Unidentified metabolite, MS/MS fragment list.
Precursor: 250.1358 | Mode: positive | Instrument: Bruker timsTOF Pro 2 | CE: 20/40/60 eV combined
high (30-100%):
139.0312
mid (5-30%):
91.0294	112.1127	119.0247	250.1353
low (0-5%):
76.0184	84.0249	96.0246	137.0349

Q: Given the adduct [M+H]+, what is the neutral mass? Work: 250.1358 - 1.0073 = 249.1285 Da.
Formula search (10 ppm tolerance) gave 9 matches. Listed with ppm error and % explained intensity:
C15H20ClN +0.4 ppm, 74%
C13H16FN3O +3.1 ppm, 99%
C11H21FNO2P -3.5 ppm, 30%
C16H15N3 +7.7 ppm, 79%
Assigning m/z 119.0247 as C6H3N2O+ works for C13H16FN3O; the same peak has no subformula in C16H15N3.
The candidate C13H16FN3O wins on explained fragment intensity; error +3.1 ppm, RDBE 7.
Reading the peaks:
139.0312 C6H4FN2O+, loss of C7H13N
119.0247 C6H3N2O+, loss of C7H14FN
112.1127 C7H14N+, loss of C6H3FN2O
91.0294 C5H3N2+, loss of C8H14FNO
Spectrum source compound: O=C(Nc1ccc(F)nc1)N1CC(C2CCC2)C1, C13H16FN3O.
